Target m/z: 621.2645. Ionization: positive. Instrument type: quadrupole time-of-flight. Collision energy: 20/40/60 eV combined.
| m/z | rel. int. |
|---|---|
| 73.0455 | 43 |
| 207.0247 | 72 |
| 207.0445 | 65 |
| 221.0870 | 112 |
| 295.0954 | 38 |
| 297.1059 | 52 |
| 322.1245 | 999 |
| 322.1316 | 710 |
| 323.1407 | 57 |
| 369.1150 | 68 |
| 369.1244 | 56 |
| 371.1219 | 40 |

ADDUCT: [2M+Na]+
FORMULA: C15H17N5O2
PRECURSOR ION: C30H34N10NaO4+
SMILES: C1CN(c2cccc(O)c2)CCN1c1cncc(C(N)=O)n1
NAME: 6-[4-(3-hydroxyphenyl)piperazin-1-yl]pyrazine-2-carboxamide
